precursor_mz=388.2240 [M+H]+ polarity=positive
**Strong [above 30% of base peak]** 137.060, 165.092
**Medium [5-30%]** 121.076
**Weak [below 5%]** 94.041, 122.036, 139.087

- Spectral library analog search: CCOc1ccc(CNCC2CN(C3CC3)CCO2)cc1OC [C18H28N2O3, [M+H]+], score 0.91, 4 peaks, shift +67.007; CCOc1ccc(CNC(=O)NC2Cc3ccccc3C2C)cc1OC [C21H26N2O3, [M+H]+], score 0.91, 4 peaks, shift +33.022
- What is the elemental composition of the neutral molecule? C21H29N3O4
- Annotate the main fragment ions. 165.092 C10H13O2+; 137.060 C8H9O2+; 121.076 C7H9N2+
- Identify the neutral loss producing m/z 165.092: C11H17N3O2
- Which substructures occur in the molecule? amide, methoxy, benzene ring, pyrazole
- Identify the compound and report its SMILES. CCOc1ccc(CNC(=O)C2CCOC2c2ccnn2C(C)C)cc1OC
- Which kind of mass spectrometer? Bruker timsTOF Pro 2
- CE: 40 eV
- CCS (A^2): 186.9
